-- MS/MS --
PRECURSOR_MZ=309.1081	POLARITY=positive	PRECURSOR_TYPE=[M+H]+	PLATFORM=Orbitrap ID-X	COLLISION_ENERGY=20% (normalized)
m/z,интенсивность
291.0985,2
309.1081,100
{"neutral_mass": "308.1008", "precursor_ion": "C14H17N2O6+", "formula": "C14H16N2O6", "rdbe": "8", "groups": "carboxylic acid; lactam; methoxy; pyridine", "smiles": "COc1c2n(cc(C(=O)O)c1=O)CC1OCCC(C)N1C2=O"}
